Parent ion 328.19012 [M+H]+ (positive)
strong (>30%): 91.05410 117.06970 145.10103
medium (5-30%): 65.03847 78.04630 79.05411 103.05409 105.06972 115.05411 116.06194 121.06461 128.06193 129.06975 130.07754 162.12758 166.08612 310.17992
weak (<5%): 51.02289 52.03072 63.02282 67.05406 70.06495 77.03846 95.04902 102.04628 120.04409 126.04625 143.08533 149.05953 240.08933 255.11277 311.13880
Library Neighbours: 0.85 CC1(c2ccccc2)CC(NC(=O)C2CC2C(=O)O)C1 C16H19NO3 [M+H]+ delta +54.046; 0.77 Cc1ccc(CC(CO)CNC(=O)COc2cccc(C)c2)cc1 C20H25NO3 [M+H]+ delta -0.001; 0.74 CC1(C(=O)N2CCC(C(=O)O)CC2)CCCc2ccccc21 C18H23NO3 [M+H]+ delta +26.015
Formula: C20H25NO3
Neutral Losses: H2O (water) to 310.17992
Smiles: COc1cccc(CC(=O)NCC(C)(O)CCc2ccccc2)c1
Instrument: Orbitrap ID-X, MSn scans merged into one pseudo-MS2
Collision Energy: stepped or merged NCE 20/30/40/60
